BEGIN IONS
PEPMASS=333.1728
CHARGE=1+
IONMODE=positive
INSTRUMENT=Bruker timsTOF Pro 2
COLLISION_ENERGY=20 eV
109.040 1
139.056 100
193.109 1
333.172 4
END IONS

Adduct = [M+H]+
Formula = C17H21FN4O2
Fragments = 139.056 C8H8FO+
Groups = amide, methoxy, tertiary amine, benzene ring, piperazine, pyrazole, aryl fluoride
Smiles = COc1ccc(CN2CCN(C(=O)c3cnn(C)c3)CC2)cc1F
